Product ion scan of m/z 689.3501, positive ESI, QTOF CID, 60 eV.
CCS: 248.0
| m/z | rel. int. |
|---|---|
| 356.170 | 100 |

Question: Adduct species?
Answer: [2M+Na]+
Question: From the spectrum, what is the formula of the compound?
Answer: C16H23N5O3
Question: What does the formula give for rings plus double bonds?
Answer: 8
